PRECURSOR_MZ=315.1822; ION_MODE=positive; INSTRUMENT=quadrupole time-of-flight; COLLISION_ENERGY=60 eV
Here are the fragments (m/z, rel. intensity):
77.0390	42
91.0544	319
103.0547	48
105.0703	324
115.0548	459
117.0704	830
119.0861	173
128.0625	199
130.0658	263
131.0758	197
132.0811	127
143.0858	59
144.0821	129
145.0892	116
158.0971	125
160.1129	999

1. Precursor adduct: [M+H]+
2. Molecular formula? C17H22N4O2
3. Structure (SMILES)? Cc1noc(C(C)NC(=O)C(C)N2CCc3ccccc3C2)n1
